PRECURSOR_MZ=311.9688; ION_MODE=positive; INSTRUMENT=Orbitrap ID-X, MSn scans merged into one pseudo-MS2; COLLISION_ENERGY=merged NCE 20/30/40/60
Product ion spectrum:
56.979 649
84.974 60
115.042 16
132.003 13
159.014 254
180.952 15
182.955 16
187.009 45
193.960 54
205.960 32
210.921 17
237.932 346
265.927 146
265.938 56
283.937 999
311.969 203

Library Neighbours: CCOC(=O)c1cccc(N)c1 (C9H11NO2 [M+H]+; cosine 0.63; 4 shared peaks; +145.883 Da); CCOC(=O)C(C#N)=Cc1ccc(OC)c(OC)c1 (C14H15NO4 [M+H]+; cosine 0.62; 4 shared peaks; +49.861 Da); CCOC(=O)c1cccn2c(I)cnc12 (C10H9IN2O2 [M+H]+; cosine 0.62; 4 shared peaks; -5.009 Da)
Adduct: [M+H]+
Formula: C12H10BrNO2S
Smiles: CCOC(=O)c1csc(-c2ccccc2Br)n1
